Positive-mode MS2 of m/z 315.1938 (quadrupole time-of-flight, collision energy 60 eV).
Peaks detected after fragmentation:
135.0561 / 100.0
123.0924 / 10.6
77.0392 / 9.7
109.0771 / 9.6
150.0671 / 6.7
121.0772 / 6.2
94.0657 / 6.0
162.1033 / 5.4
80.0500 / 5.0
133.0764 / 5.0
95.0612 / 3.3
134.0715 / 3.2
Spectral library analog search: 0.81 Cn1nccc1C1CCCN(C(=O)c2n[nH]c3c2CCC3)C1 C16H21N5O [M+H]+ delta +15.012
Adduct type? [M+H]+
Monoisotopic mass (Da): 314.1855
Formulas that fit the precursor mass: C16H22N6O (+3.2 ppm), C20H26O3 (-5.3 ppm), C13H28F2N2O2S (+8.2 ppm), C15H29F3OS (-8.3 ppm); 22 CHNOPSFCl formulas within 10 ppm
Neutral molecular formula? C16H22N6O
Can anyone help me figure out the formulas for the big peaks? 162.1033 C9H12N3+; 150.0671 C7H8N3O+; 135.0561 C7H7N2O+; 123.0924 C7H11N2+; 121.0772 C7H9N2+; 109.0771 C6H9N2+; 94.0657 C6H8N+; 80.0500 C5H6N+
Structure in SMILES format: CN1CC(NC(=O)c2cc3n(n2)CCC3)C(c2cncn2C)C1
